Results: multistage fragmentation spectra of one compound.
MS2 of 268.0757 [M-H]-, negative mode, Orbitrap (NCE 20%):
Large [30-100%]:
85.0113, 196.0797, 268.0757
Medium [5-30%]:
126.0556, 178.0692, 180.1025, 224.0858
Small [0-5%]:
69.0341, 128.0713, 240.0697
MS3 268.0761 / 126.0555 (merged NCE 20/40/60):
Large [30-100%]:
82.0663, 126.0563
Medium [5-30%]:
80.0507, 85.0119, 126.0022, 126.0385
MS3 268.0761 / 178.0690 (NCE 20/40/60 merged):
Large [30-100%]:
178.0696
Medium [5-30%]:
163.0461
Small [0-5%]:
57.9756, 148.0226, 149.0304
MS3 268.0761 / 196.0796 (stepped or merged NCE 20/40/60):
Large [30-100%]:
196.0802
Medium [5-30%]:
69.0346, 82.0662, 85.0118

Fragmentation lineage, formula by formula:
C11H14N3O3S-, minus C5H6N2OS gives C6H8NO2-
FORMULA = C11H15N3O3S
SMILES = CCc1nnsc1C(=O)N1CCCC(C(=O)O)C1
